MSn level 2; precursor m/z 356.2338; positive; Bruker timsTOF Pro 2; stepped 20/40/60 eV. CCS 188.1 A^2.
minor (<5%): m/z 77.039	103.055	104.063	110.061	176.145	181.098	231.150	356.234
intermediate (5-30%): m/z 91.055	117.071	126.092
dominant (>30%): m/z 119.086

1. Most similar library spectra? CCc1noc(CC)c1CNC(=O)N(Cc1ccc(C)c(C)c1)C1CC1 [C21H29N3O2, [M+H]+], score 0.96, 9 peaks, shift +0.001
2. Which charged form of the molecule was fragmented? [M+H]+
3. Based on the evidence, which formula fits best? C21H29N3O2
4. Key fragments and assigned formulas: 231.150 C14H19N2O+, 176.145 C12H18N+, 126.092 C7H12NO+, 119.086 C9H11+, 117.071 C9H9+, 104.063 C8H8+, 91.055 C7H7+
5. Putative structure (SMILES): CCc1ccc(CN(C(=O)NCc2c(CC)noc2CC)C2CC2)cc1
